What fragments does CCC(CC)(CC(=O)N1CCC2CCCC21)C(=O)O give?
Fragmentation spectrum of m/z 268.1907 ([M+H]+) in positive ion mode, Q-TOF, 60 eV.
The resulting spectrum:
mz:67.055 ab:33 / mz:77.039 ab:20 / mz:79.055 ab:11 / mz:81.070 ab:20 / mz:91.055 ab:18 / mz:93.070 ab:33 / mz:95.086 ab:100 / mz:109.065 ab:7
